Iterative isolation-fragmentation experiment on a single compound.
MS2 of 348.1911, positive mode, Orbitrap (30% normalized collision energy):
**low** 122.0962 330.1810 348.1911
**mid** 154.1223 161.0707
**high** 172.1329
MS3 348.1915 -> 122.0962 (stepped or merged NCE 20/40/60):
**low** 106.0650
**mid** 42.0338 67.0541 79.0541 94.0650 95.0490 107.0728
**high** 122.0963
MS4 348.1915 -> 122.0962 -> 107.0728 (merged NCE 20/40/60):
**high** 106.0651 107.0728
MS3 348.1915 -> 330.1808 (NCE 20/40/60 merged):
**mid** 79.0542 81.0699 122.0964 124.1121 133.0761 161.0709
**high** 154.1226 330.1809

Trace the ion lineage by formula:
C18H26N3O4+ -(C10H14N2O4)-> C8H12N+ -(CH3)-> C7H9N+
C18H26N3O4+ -(H2O)-> C18H24N3O3+
ADDUCT: [M+H]+
FORMULA: C18H25N3O4
SMILES: c1ccc2c(c1)NC(=O)CN2C(=O)C(C)N1CCC(O)(COC)CC1
